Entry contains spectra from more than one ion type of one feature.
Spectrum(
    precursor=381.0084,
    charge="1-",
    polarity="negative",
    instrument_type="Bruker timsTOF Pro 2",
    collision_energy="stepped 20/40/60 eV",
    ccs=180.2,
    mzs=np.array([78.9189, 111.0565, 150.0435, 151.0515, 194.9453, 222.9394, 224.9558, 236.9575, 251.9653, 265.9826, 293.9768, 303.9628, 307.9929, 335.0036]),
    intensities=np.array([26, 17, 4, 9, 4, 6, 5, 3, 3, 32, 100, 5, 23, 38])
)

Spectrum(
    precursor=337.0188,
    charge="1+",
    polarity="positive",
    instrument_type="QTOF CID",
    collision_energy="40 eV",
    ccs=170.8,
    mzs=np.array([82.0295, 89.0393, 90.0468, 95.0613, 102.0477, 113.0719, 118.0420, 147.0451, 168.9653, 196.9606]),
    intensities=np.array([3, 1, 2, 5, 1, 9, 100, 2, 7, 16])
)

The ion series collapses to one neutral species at 336.0102 from 381.0084 as [M+HCOO]-; 336.0115 from 337.0188 as [M+H]+.
FORMULA: C14H13BrN2O3
FRAGMENTS: from the [M+H]+ precursor, 196.9606 C8H6BrO+; 168.9653 C7H6Br+; 118.0420 C8H6O+; 113.0719 C5H9N2O+; 95.0613 C5H7N2+
SMILES: N#CCC1(O)CN(C(=O)C2Cc3cc(Br)ccc3O2)C1
